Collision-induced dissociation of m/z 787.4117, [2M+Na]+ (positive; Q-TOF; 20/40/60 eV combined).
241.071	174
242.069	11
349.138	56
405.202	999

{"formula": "C20H26N6O2", "name": "N-[1-(1-tert-butyl-3-methyl-1H-pyrazol-4-yl)ethyl]-3-[3-(pyridin-2-yl)-1,2,4-oxadiazol-5-yl]propanamide", "smiles": "Cc1nn(C(C)(C)C)cc1C(C)NC(=O)CCc1nc(-c2ccccn2)no1"}
